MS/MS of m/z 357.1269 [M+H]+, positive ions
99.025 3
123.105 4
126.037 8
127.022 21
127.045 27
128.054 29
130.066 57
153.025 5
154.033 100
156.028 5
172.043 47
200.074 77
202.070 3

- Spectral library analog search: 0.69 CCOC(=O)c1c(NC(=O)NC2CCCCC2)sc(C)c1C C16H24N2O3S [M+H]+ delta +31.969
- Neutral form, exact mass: 356.1195
- Possible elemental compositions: C19H20N2O3S (+0.4 ppm), C11H16N8O6 (+1.0 ppm), C9H18F2N8O3S (+1.6 ppm), C13H22F2N2O5S (-6.0 ppm), C19H17FN2O4 (+6.7 ppm); 97 CHNOPSFCl formulas within 10 ppm
- From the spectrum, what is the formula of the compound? C19H20N2O3S
- Peak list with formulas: 200.074 C9H14NO2S+; 154.033 C7H8NOS+; 130.066 C9H8N+
- How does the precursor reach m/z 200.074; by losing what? C10H7NO
- Diagnostic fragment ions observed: 130.066 = indolylmethyl (quinolinium)
- Structure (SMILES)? CCOC(=O)c1c(NC(=O)Cc2c[nH]c3ccccc23)sc(C)c1C
- MS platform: Bruker timsTOF Pro 2
- Energy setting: 40 eV
- CCS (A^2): 202.8
